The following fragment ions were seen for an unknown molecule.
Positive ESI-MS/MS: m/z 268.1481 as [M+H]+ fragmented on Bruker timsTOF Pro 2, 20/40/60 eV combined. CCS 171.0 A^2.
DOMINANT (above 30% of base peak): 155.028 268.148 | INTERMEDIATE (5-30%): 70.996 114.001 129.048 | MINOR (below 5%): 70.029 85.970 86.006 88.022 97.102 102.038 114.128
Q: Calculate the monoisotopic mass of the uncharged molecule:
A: 267.1405
Q: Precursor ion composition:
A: C13H22N3OS+
Q: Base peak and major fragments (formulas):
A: 155.028 C6H7N2OS+, 129.048 C5H9N2S+
Q: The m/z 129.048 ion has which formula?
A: C5H9N2S+
Q: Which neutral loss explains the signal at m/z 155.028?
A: C7H15N
Q: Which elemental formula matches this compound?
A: C13H21N3OS
Q: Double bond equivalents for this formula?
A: 5
Q: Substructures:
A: urea; thiazole
Q: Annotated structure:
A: Cc1nc(C)c(NC(=O)NCC2(C)CCCC2)s1
